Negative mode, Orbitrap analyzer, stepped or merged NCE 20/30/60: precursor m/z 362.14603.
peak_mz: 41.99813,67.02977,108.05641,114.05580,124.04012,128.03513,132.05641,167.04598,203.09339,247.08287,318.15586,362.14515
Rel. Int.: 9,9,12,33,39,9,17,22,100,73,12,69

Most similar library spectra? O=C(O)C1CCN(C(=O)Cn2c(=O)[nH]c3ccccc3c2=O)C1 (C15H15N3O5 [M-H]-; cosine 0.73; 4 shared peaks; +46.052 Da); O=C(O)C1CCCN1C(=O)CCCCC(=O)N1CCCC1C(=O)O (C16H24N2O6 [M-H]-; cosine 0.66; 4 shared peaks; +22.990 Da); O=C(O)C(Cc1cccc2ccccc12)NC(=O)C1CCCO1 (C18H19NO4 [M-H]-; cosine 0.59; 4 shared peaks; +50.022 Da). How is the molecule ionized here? [M-H]-. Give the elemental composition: C16H21N5O5. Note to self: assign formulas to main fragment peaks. 247.08287 C11H11N4O3-, 203.09339 C10H11N4O-, 167.04598 C7H7N2O3-, 124.04012 C6H6NO2-, 114.05580 C5H8NO2-. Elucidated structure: n1c[nH]c(CC(NC(=O)C2CCC(=O)N2)C(=O)N2CCCC2C(=O)O)c1. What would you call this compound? Pglu-his-pro.
